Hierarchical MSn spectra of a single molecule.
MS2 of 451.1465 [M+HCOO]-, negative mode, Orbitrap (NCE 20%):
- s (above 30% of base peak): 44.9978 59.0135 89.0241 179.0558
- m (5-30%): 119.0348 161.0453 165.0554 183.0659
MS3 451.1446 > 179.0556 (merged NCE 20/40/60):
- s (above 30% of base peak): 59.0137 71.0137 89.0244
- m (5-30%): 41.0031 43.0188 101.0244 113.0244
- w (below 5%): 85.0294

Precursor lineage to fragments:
C18H27O13- -(C12H16O7)-> C6H11O6-
Formula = C17H26O11
Class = Lipids and lipid-like molecules > Prenol lipids > Terpene glycosides
Name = 8-O-Acetylharpagide
Smiles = CC(=O)OC1(C)CC(O)C2(O)C=COC(OC3OC(CO)C(O)C(O)C3O)C12
Main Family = Lamiaceae
